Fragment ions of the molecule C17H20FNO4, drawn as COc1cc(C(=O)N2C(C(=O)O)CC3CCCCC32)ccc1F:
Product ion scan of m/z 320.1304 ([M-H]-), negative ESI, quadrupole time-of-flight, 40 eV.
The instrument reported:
• 89.0024 = 2
• 90.0101 = 3
• 110.0166 = 40
• 125.0401 = 32
• 178.0316 = 3
• 226.1242 = 5
• 246.1312 = 4
• 260.1089 = 100
• 276.1430 = 3
Collision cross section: 172.6
